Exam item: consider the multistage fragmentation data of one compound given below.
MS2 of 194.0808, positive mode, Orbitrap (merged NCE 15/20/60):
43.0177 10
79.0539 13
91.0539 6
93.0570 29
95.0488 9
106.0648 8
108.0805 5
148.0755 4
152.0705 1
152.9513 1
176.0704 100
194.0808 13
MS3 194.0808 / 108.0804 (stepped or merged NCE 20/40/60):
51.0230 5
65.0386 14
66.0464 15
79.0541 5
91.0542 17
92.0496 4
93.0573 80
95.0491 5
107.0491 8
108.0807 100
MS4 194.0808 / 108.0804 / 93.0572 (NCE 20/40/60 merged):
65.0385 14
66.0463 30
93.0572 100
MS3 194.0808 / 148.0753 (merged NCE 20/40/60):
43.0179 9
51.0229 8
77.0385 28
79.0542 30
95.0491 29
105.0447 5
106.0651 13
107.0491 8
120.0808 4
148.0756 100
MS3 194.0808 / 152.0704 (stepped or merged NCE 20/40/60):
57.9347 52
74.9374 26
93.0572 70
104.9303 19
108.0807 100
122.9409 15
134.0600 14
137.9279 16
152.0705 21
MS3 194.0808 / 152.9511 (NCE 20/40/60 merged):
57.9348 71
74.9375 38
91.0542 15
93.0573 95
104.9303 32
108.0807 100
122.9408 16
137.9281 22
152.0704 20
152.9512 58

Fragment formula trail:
C10H12NO3+, minus C3H2O3 gives C7H10N+, minus CH3 gives C6H7N+
C10H12NO3+, minus CH2O2 gives C9H10NO+
C10H12NO3+, minus C2H2O gives C8H10NO2+
Ion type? [M+H]+. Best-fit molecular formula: C10H11NO3. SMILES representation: CC(=O)Nc1cc(C(=O)O)ccc1C. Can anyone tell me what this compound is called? 3-acetamido-4-methylbenzoic acid.
